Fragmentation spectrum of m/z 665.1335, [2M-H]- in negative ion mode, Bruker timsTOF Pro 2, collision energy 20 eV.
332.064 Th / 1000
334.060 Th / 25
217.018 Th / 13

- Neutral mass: 333.0705
- What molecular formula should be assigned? C13H19NO5S2
